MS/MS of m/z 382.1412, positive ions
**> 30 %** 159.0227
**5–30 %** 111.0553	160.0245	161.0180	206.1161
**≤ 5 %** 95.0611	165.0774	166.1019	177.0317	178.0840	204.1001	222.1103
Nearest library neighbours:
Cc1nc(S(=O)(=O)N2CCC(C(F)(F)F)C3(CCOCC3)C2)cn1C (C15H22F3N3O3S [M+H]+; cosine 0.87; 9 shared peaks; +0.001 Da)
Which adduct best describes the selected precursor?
[M+H]+
Which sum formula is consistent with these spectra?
C15H22F3N3O3S
Major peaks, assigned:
222.1103 C10H15F3NO+, 206.1161 C10H15F3N+, 178.0840 C8H11F3N+
Structure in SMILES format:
Cc1nn(C)cc1S(=O)(=O)N1CCC(C(F)(F)F)C2(CCOCC2)C1
Which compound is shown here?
2-[(1,3-dimethyl-1H-pyrazol-4-yl)sulfonyl]-5-(trifluoromethyl)-9-oxa-2-azaspiro[5.5]undecane
MS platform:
Bruker timsTOF Pro 2
Collision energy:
40 eV
CCS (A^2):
185.4
